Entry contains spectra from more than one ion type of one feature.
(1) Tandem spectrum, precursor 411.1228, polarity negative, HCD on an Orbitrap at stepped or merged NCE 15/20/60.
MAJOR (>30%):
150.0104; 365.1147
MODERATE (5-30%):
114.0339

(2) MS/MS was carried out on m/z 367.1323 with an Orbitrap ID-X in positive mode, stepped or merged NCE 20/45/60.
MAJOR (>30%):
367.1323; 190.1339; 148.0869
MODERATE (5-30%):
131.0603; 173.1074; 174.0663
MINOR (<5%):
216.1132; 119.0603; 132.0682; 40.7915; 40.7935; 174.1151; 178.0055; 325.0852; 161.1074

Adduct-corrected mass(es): 366.1246 from 411.1228 as [M+HCOO]-; 366.1250 from 367.1323 as [M+H]+.
FORMULA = C20H19ClN4O
SMILES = CCCn1cnc2cc(CNC(=O)c3cc4cc(Cl)ccc4[nH]3)ccc21
NAME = 5-CHLORO-N-[(1-PROPYL-1H-1,3-BENZODIAZOL-5-YL)METHYL]-1H-INDOLE-2-CARBOXAMIDE
